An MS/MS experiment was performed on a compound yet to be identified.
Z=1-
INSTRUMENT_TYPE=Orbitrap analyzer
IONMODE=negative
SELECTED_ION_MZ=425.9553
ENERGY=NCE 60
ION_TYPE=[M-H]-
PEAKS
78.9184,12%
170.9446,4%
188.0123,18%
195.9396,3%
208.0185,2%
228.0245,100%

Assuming [M-H]-, what neutral mass results? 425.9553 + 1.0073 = 426.9626 Da.
Elemental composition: C15H8BrF6NO2, -3.9 ppm, RDBE 9.
Annotated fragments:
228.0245 C8H4F6N-, loss of C7H3BrO2
188.0123 C8H2F4N-, loss of C7H5BrF2O2
170.9446 C6H4BrO-, loss of C9H3F6NO
78.9184 Br-, loss of C15H7F6NO2; bromide
Fragments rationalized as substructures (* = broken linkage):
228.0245 *Nc1cc(C(F)(F)F)ccc1C(F)(F)F
170.9446 *c1cc(Br)ccc1O
We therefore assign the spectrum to Brc1ccc(O)c(C(=O)Nc2cc(C(F)(F)F)ccc2C(F)(F)F)c1, a compound of formula C15H8BrF6NO2.
